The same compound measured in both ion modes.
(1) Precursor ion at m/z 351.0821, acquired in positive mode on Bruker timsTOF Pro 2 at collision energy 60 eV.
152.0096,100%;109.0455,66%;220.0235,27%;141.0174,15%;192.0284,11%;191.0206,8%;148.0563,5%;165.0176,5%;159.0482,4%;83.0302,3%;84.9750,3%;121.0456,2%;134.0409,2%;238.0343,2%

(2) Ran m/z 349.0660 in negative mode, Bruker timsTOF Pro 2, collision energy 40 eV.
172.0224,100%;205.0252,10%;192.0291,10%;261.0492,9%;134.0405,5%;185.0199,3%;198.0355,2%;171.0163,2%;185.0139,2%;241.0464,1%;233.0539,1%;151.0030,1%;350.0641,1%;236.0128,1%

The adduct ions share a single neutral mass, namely 350.0748 from 351.0821 as [M+H]+; 350.0733 from 349.0660 as [M-H]-.
1. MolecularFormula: C16H15FN2O4S
2. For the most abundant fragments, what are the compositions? from the [M-H]- precursor, 192.0291 C10H7FNS-; 172.0224 C10H6NS-
3. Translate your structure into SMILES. O=C(O)C1CN(C(=O)c2csc(Cc3ccccc3F)n2)CCO1
4. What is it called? 4-{2-[(2-fluorophenyl)methyl]-1,3-thiazole-4-carbonyl}morpholine-2-carboxylic acid
